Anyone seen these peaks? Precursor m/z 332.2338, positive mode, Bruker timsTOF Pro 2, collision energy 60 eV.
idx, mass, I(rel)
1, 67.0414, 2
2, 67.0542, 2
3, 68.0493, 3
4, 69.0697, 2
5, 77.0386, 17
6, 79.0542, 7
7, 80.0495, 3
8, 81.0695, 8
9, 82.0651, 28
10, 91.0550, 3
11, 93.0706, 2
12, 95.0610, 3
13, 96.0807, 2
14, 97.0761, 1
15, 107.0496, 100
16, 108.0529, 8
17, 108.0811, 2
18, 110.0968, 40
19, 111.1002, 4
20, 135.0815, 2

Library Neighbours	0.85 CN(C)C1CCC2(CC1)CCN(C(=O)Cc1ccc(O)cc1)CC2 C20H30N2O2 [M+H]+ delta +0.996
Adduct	[M+H]+
Formula	C19H29N3O2
Rdbe	7
Smiles	CCOc1ccc(CN(C)C(=O)CNC2CCNC23CCC3)cc1
